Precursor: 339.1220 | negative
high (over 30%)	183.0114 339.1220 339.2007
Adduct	[M+Cl]-
Formula	C15H20N4O3
Instrument	Orbitrap ID-X
Collision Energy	stepped or merged NCE 15/20/60
